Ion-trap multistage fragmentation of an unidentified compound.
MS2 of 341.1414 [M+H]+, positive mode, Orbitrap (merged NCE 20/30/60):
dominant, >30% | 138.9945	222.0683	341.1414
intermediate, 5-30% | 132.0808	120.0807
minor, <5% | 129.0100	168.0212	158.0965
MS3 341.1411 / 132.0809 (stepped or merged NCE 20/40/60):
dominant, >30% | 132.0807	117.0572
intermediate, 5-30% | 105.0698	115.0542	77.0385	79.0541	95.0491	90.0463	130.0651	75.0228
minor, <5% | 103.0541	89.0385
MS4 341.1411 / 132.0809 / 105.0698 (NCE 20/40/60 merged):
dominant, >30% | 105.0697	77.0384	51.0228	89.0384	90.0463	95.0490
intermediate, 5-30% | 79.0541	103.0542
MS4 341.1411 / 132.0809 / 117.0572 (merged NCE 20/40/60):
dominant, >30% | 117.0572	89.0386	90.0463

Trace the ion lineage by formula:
C20H22ClN2O+, minus C11H12ClNO gives C9H10N+, minus CHN gives C8H9+
C20H22ClN2O+, minus C11H12ClNO gives C9H10N+, minus CH3 gives C8H7N+
{"formula": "C20H21ClN2O", "name": "1-[1-(3-CHLOROBENZOYL)PIPERIDIN-4-YL]-2,3-DIHYDRO-1H-INDOLE", "smiles": "O=C(c1cccc(Cl)c1)N1CCC(N2CCc3ccccc32)CC1"}
